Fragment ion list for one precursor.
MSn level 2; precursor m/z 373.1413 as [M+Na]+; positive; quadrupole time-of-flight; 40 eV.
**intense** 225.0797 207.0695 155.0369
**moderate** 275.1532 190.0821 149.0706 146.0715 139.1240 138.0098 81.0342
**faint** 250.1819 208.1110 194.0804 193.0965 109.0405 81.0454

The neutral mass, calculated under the [M+Na]+ assumption, is 373.1413 - 22.9892 = 350.1521 Da.
Formula: C17H23ClN4O2, +3.2 ppm, RDBE 8 (one of 67 candidates at 10 ppm).
Fragments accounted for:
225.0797 C11H14ClN2O+, loss of C6H9N2NaO
207.0695 C11H12ClN2+, loss of C6H11N2NaO2
155.0369 C7H8ClN2+, loss of C10H15N2NaO2
149.0706 C8H9N2O+, loss of C9H14ClN2NaO
138.0098 C7H5ClN+, loss of C10H18N3NaO2
Fragment-to-structure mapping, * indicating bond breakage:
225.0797 *CNc1cc(NC(=O)CCC)ccc1Cl
155.0369 *CNc1cc(N*)ccc1Cl
138.0098 *CNc1cc(*)ccc1Cl
Note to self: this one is CCCC(=O)Nc1ccc(Cl)c(NCc2noc(C(C)(C)C)n2)c1, C17H23ClN4O2.
